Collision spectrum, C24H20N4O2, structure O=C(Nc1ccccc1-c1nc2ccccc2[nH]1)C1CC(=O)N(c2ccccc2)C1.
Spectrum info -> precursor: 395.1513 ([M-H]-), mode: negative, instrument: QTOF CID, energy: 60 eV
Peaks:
92.051	4
191.061	5
208.088	100
218.073	5
